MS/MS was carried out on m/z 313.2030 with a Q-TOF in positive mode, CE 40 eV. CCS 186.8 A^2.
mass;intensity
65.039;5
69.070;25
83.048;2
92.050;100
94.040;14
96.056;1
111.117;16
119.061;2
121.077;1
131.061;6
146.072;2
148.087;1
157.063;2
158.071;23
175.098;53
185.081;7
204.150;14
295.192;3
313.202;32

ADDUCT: [M+H]+
FRAGMENTS: 204.150 C12H18N3+, 185.081 C10H9N4+, 175.098 C9H11N4+, 158.071 C9H8N3+, 111.117 C8H15+, 94.040 C4H4N3+, 92.050 C6H6N+, 69.070 C5H9+
FORMULA: C18H24N4O
NAME: 3,3-dimethyl-N-{1-[(pyridin-2-yl)methyl]-1H-pyrazol-4-yl}cyclohexane-1-carboxamide
SMILES: C1C(C(=O)Nc2cnn(Cc3ccccn3)c2)CCCC1(C)C
